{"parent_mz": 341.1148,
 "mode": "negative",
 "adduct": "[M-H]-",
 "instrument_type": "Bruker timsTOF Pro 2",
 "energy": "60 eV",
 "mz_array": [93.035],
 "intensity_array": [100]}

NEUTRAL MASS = 342.1216
CANDIDATE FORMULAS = C18H18N2O5 (+1.5 ppm), C9H23N6O4PS (-5.4 ppm), C18H18F4O2 (-6.5 ppm); 79 CHNOPSFCl formulas within 10 ppm
FORMULA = C18H18N2O5
FRAGMENTS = 93.035 C6H5O-
SMILES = O=C(O)CC1COCCN1C(=O)c1ccc(Oc2ccccc2)nc1
